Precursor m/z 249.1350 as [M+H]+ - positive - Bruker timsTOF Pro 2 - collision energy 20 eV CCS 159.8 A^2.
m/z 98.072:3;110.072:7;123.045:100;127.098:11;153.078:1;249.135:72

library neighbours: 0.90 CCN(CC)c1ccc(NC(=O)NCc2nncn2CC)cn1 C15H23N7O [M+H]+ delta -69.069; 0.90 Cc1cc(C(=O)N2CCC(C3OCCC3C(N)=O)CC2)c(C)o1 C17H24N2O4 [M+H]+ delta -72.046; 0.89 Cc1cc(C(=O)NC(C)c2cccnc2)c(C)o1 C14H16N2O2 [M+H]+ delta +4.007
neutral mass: 248.1273
formula: C12H16N4O2
smiles: Cc1coc(C)c1C(=O)NCc1nnc(C)n1C
